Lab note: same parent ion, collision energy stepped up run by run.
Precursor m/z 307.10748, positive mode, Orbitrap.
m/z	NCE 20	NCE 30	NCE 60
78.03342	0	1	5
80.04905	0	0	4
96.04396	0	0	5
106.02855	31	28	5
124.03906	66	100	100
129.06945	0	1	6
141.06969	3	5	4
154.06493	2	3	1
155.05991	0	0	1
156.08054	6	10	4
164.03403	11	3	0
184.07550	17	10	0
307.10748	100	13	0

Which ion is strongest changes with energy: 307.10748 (C18H15N2O3+) at the low end, 124.03906 (C6H6NO2+) at the high end.
1. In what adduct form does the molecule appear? [M+H]+
2. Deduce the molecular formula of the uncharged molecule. C18H14N2O3
3. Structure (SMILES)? O=C(COC(=O)c1cccnc1)Nc1ccc2ccccc2c1
